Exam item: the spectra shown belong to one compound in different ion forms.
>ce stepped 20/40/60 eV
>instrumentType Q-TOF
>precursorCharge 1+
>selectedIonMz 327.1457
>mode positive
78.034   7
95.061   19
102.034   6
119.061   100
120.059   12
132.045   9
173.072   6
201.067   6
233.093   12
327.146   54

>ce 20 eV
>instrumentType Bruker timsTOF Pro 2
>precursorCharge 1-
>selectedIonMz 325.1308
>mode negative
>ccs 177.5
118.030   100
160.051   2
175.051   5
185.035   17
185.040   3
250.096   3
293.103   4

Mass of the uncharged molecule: 326.1384 from 327.1457 as [M+H]+, 326.1381 from 325.1308 as [M-H]-.
{"formula": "C17H18N4O3", "fragments": "from the [M+H]+ precursor, 233.093 C12H13N2O3+; 132.045 C8H6NO+; 119.061 C7H7N2+; 95.061 C5H7N2+; 78.034 C5H4N+", "smiles": "COC1CC(c2ncc[nH]2)N(C(=O)COc2ccccc2C#N)C1"}
